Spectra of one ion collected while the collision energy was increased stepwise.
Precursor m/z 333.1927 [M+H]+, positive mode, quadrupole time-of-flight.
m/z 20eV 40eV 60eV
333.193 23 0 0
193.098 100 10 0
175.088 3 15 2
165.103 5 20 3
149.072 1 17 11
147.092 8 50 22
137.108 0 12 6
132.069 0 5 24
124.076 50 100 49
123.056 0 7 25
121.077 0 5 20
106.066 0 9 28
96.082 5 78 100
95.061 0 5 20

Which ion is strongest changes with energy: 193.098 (C10H13N2O2+) at the low end, 96.082 (C6H10N+) at the high end.
fragments: 193.098 C10H13N2O2+, 175.088 C10H11N2O+, 165.103 C9H13N2O+, 149.072 C8H9N2O+, 147.092 C9H11N2+, 137.108 C8H13N2+, 132.069 C8H8N2+, 124.076 C7H10NO+
formula: C17H24N4O3
smiles: Cn1cc(C(=O)NC2CC(=O)N(C3CC3)C2)c(C2CCOCC2)n1
